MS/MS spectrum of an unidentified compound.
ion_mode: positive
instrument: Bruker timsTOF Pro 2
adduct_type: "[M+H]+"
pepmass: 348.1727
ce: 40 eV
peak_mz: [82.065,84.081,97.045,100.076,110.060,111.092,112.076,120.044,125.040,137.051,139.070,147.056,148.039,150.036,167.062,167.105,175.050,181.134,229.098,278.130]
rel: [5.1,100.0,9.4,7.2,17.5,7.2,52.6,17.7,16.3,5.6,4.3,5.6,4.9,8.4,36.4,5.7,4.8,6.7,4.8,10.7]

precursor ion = C18H23FN3O3+
diagnostic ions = 84.081 = tetrahydropyridinium (piperidine type)
formula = C18H22FN3O3
smiles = CCCC(=O)N1CCCC(c2nc(COc3ccccc3F)no2)C1
